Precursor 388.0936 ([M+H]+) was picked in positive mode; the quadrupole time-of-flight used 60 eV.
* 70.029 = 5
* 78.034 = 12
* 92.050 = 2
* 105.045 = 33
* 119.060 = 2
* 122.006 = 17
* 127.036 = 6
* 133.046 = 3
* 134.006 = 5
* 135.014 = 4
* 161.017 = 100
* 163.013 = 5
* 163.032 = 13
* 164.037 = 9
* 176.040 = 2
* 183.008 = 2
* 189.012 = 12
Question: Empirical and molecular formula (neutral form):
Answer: C19H15F2N3O2S
Question: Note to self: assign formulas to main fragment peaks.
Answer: 163.032 C8H7N2S+, 161.017 C8H5N2S+, 78.034 C5H4N+
Question: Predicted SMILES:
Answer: O=C(c1cnc(-c2ccccn2)s1)N1CCOC(c2ccc(F)cc2F)C1
Question: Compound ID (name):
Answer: 2-(2,4-difluorophenyl)-4-[2-(pyridin-2-yl)-1,3-thiazole-5-carbonyl]morpholine
